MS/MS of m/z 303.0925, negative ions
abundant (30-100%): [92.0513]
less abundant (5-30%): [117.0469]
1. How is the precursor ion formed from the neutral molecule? [M-H]-
2. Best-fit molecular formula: C14H16N4O2S
3. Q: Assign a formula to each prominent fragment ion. 117.0469 C7H5N2-; 92.0513 C6H6N-
4. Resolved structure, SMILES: O=C(C1=NN(c2ccccc2)C(=O)CN1)N1CCSCC1
5. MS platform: Bruker timsTOF Pro 2
6. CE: 60 eV
7. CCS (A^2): 172.0
